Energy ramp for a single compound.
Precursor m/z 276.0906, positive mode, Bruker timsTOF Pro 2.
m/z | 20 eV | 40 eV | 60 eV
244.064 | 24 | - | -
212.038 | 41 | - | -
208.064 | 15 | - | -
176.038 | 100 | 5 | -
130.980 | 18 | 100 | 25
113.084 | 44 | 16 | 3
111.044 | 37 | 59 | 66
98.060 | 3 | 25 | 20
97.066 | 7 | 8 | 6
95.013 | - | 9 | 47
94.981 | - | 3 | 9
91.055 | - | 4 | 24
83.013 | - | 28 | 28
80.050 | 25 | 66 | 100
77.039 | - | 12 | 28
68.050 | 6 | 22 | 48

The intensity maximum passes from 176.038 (C6H10NO3S+) at low energy to 80.050 (C5H6N+) at high energy.
{"adduct": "[M+H]+", "fragments": "244.064 C10H14NO4S+; 212.038 C9H10NO3S+; 208.064 C7H14NO4S+; 176.038 C6H10NO3S+; 130.980 C4H3O3S+; 113.084 C6H11NO+; 111.044 C6H7O2+; 98.060 C5H8NO+", "formula": "C11H17NO5S", "smiles": "COCC1CC(OC)CN1S(=O)(=O)c1ccco1"}
